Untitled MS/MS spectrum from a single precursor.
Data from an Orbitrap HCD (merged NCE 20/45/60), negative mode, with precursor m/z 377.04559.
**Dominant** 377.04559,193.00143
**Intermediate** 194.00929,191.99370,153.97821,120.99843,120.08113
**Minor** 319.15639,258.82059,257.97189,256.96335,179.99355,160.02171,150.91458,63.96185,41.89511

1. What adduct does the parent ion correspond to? [M-H]-
2. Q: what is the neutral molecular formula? C17H18N2O2S3
3. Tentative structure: c1(C)csc(-c2cc(S(=O)(=O)Nc3ccccc3CC)c(C)s2)n1
